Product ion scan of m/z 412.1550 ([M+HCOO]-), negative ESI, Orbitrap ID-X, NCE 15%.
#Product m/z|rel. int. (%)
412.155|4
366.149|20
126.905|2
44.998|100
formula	C17H25N3O4S
fragments	366.149 C17H24N3O4S-
smiles	CC(C)CNC(=O)C1CCN(C(=O)c2ccc(S(C)(=O)=O)nc2)CC1
